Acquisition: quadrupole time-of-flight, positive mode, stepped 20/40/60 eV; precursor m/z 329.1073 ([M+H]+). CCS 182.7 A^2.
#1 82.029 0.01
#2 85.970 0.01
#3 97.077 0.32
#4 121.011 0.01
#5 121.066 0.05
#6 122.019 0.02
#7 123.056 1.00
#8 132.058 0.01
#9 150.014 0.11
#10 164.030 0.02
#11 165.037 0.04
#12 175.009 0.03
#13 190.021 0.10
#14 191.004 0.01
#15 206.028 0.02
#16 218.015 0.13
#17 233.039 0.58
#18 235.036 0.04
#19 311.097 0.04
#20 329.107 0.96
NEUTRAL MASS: 328.0994
FORMULA: C16H16N4O2S
RDBE: 11
GROUPS: amide; methoxy; benzene ring; pyrazole; thiazole
NAME: N-[4-(4-methoxyphenyl)-1,3-thiazol-2-yl]-1,3-dimethyl-1H-pyrazole-5-carboxamide
SMILES: COc1ccc(-c2csc(NC(=O)c3cc(C)nn3C)n2)cc1
